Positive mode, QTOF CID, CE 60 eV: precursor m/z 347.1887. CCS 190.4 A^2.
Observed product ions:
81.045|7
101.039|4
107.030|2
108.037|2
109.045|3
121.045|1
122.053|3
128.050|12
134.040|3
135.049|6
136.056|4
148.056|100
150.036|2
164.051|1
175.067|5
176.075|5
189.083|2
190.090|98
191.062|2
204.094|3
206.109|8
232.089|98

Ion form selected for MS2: [M+H]+. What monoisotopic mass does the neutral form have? 346.1805. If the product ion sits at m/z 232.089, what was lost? C6H13NO. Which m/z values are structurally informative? 109.045 = fluorobenzyl. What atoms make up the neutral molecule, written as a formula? C18H23FN4O2. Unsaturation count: 9. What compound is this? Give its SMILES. Cc1nccn1-c1ccc(CNC(=O)NC(C)C2CCCO2)cc1F.
